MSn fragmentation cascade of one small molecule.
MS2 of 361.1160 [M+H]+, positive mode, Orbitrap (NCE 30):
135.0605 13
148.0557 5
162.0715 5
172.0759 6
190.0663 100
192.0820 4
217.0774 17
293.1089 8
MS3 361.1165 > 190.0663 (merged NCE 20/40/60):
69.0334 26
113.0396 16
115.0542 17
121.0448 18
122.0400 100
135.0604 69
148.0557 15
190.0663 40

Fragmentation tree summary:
C19H16F3N2O2+ -(C8H7F2NO)-> C11H9FNO+
- Neutral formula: C19H15F3N2O2
- Which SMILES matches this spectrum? N(CCc1coc(-c2ccc(F)cc2)n1)C(=O)C(F)(F)c1ccccc1
